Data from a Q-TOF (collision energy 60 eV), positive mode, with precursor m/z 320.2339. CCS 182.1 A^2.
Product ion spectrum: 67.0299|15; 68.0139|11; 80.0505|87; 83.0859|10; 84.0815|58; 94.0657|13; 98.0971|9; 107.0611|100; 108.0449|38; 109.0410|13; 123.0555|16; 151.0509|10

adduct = [M+H]+
fragments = 107.0611 C6H7N2+; 84.0815 C5H10N+; 80.0505 C5H6N+
formula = C18H29N3O2
groups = amide, tertiary amine, pyrrolidine
smiles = Cc1onc(C2CC2)c1C(=O)NC(CC(C)C)CN1CCCC1
name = 3-cyclopropyl-5-methyl-N-[(2S)-4-methyl-1-(pyrrolidin-1-yl)pentan-2-yl]-1,2-oxazole-4-carboxamide
